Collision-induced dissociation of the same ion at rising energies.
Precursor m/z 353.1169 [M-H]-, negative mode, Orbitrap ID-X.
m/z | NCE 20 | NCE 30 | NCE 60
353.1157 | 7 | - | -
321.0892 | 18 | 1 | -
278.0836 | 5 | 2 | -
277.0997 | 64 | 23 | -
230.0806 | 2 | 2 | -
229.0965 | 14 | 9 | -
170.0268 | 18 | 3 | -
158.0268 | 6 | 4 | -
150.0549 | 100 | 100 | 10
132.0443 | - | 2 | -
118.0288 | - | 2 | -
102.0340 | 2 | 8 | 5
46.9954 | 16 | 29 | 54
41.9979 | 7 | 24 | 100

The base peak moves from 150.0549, C8H8NO2-, at the lowest energy to 41.9979, CNO-, at the highest.
Fragments: 321.0892 C15H17N2O4S-; 277.0997 C14H17N2O2S-; 229.0965 C13H13N2O2-; 170.0268 C7H8NO2S-; 150.0549 C8H8NO2-; 46.9954 CH3S-; 41.9979 CNO-
Formula: C16H22N2O5S
Smiles: COC(=O)C(CCSC)NC(=O)CNC(=O)c1ccc(OC)cc1
Name: methyl N-((4-methoxyphenyl)carbonyl)glycylmethioninate
